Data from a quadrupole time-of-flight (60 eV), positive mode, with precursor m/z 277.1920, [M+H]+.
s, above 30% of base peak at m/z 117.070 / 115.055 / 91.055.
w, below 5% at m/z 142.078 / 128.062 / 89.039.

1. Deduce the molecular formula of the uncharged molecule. C16H24N2O2
2. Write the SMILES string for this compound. CC(N)C1CN(Cc2cccc3c2CCOC3)CCO1
